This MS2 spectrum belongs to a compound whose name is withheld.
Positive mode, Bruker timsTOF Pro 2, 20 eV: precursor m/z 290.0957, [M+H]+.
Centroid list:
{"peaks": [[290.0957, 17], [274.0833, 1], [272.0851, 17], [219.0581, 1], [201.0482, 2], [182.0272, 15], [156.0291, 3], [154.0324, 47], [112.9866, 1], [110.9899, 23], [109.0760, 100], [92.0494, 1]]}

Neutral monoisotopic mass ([M+H]+): 290.0957 - 1.0073 = 289.0884 Da
Filtering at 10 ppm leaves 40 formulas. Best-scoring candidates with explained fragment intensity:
C14H15N3O2S -0.3 ppm, 97%
C9H16ClN7S +2.7 ppm, 70%
C11H16FN3O3S -4.2 ppm, 88%
Result: C14H15N3O2S explains the most MS/MS signal at -0.3 ppm, RDBE 9.
With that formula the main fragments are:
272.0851 C14H14N3OS+, loss of water (H2O)
182.0272 C8H8NO2S+, loss of C6H8N2
154.0324 C7H8NOS+, loss of C7H8N2O
110.9899 C5H3OS+, loss of C9H13N3O
109.0760 C6H9N2+, loss of C8H7NO2S
Annotation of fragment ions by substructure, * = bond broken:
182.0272 *C(=O)C(C)NC(=O)c1cccs1
154.0324 *C(C)NC(=O)c1cccs1
110.9899 *C(=O)c1cccs1
109.0760 *Nc1cc(C)ccn1
Taken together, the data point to c1cc(C)cc(NC(=O)C(C)NC(=O)c2cccs2)n1 (C14H15N3O2S).
